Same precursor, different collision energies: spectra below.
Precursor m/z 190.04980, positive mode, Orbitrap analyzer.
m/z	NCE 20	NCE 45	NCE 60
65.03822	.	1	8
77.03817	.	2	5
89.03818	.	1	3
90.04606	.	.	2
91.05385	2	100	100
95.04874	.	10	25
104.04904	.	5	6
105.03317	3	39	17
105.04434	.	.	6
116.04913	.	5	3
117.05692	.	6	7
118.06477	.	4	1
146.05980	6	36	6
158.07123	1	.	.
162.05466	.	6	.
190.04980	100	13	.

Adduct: [M+H]+
Formula: C10H7NO3
Smiles: O=C(O)c1cnc(-c2ccccc2)o1
